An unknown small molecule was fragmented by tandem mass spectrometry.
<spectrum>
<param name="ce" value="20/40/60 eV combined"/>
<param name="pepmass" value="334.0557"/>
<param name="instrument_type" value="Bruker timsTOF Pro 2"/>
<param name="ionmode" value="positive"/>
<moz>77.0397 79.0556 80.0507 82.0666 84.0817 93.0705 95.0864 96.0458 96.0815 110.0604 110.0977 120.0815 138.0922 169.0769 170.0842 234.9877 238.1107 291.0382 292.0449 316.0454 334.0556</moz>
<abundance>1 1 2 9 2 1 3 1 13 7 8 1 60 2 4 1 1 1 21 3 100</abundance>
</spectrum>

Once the [M+H]+ adduct is accounted for, M = 334.0557 - 1.0073 = 333.0484 Da.
Allowing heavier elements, C15H16BrN3O fits at +2.2 ppm (RDBE 9).
Proposed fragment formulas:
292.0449 C13H15BrN3+, loss of C2H2O
138.0922 C8H12NO+, loss of C7H5BrN2
110.0977 C7H12N+, loss of C8H5BrN2O
110.0604 C6H8NO+, loss of C9H9BrN2
96.0815 C6H10N+, loss of C9H7BrN2O
95.0864 C7H11+, loss of C8H6BrN3O
82.0666 C5H8N+, loss of C10H9BrN2O
Annotated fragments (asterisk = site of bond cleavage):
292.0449 *C(Nc1ccc(Br)cc1C#N)C1CCCCN1*
138.0922 *C1CC(=O)N2CCCCC12
110.0604 *C(=O)N1CCCCC1*
82.0666 *C1CCCCN1*
The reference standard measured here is 5-bromo-2-[(3-oxo-octahydroindolizin-1-yl)amino]benzonitrile, C15H16BrN3O, C1(=O)CC(Nc2ccc(Br)cc2C#N)C2CCCCN12.
